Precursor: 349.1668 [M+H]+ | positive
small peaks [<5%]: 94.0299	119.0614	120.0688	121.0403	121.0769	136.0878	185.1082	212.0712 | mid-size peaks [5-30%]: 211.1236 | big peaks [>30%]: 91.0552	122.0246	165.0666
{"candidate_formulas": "C12H22ClFN8O (+1.8 ppm), C20H20N4O2 (+2.6 ppm), C16H26ClFN2O3 (-6.0 ppm), C15H20F4N4O (+6.3 ppm), C17H26F2O3S (+7.0 ppm); 60 CHNOPSFCl formulas within 10 ppm", "formula": "C20H20N4O2", "smiles": "O=C(NCCN(Cc1ccccc1)c1ccccn1)c1ccc(O)nc1", "name": "N-{2-[benzyl(pyridin-2-yl)amino]ethyl}-6-hydroxypyridine-3-carboxamide", "instrument": "Bruker timsTOF Pro 2", "collision_energy": "40 eV", "ccs": "186.9"}
